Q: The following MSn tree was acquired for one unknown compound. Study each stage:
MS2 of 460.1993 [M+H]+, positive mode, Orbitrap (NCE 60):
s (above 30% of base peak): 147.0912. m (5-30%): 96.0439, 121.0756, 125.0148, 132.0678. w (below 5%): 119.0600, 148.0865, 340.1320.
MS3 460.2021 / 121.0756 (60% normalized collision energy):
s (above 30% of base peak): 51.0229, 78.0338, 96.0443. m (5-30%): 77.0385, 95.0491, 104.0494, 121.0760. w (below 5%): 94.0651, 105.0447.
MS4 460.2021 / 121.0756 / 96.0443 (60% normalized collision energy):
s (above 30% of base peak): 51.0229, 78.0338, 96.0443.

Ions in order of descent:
C25H27ClN7+, minus C18H18ClN5 gives C7H9N2+
FORMULA	C25H26ClN7
CLASS	Organoheterocyclic compounds > Diazinanes > Piperazines
SMILES	Clc1ccc(Cc2nc3nc4c(c(N5CCN(c6ccccn6)CC5)n3n2)CCCC4)cc1
NAME	1-{2-[(4-CHLOROPHENYL)METHYL]-5H,6H,7H,8H-[1,2,4]TRIAZOLO[3,2-B]QUINAZOLIN-9-YL}-4-(PYRIDIN-2-YL)PIPERAZINE
